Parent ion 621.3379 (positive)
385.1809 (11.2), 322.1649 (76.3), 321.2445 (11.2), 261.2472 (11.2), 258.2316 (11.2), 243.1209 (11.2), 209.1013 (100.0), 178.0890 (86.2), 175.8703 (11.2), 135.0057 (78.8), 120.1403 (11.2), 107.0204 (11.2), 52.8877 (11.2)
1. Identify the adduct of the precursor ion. [2M+Na]+
2. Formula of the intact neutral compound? C15H25NO5
3. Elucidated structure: CC(C)C1OCCC1C(=O)NC1(CC(=O)O)CCOCC1
4. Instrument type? Bruker timsTOF Pro 2
5. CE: 60 eV
6. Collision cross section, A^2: 242.9
